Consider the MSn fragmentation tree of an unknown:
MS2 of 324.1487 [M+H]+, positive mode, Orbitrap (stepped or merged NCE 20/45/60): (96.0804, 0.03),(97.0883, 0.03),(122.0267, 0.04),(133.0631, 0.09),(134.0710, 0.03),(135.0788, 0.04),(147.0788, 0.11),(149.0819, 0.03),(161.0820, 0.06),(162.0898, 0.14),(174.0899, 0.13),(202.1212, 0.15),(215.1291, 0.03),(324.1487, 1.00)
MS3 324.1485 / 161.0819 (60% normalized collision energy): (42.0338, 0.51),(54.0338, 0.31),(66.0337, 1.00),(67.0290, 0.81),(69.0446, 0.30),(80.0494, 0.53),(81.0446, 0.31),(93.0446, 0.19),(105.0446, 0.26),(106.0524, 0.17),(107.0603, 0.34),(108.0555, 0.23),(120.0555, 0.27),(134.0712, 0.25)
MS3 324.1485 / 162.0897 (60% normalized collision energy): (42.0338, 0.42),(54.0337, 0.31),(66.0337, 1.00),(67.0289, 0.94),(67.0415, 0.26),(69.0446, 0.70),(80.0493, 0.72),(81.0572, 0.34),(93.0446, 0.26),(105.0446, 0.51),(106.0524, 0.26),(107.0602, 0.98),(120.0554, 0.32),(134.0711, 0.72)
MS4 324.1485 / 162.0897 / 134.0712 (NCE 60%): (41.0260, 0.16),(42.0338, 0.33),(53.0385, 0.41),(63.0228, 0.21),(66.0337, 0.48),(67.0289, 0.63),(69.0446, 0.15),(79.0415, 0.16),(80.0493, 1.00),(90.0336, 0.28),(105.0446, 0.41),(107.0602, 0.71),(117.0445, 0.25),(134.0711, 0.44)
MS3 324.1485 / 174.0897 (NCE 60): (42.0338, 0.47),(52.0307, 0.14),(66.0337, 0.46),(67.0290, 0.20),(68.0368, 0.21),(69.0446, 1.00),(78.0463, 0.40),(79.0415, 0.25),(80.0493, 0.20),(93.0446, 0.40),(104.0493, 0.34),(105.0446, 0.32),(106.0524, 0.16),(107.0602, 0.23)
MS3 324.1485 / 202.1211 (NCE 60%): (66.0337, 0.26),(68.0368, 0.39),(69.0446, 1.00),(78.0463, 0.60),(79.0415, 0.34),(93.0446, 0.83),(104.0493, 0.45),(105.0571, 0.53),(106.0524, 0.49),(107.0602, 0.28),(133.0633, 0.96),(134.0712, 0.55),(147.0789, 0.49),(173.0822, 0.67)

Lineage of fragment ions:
C14H22N5O2S+, minus C6H13NO2S gives C8H9N4+
C14H22N5O2S+, minus C6H12NO2S gives C8H10N4+, minus CH2N gives C7H8N3+
C14H22N5O2S+, minus C5H12NO2S gives C9H10N4+
C14H22N5O2S+, minus C3H8NO2S gives C11H14N4+
formula	C14H21N5O2S
smiles	Cc1cc(N2CCCC(N(C)S(C)(=O)=O)C2)n2nccc2n1
